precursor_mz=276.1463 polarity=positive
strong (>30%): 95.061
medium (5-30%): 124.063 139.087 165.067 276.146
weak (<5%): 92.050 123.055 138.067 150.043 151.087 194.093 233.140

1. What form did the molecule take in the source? [M+H]+
2. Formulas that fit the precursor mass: C10H18FN5O3 (-1.3 ppm), C13H17N5O2 (+2.9 ppm), C12H22ClN3O2 (-3.7 ppm), C7H19F2N5O4 (-5.4 ppm), C10H21N5O2S (-9.3 ppm); 12 CHNOPSFCl formulas within 10 ppm
3. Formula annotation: C13H17N5O2
4. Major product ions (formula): 165.067 C8H9N2O2+, 139.087 C7H11N2O+, 95.061 C5H7N2+
5. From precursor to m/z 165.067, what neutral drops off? C5H9N3
6. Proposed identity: 1-(3-methoxy-6-methylpyridin-2-yl)-3-[(1-methyl-1H-pyrazol-5-yl)methyl]urea
7. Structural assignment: COc1ccc(C)nc1NC(=O)NCc1ccnn1C
8. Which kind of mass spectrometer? Bruker timsTOF Pro 2
9. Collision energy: 20/40/60 eV combined
10. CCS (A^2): 161.6
